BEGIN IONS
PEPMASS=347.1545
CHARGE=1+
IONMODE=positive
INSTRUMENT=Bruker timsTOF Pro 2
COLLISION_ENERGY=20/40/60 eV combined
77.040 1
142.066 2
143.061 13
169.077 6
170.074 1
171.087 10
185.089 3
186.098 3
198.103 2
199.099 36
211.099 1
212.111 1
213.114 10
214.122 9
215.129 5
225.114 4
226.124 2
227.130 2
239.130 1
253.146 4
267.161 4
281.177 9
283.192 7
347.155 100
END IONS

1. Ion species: [M+H]+
2. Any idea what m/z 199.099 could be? C11H11N4+
3. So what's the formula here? C17H22N4O2S
4. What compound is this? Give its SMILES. c1cccc(Nc2cc(N3CCC(C)(C)S(=O)(=O)CC3)ncn2)c1
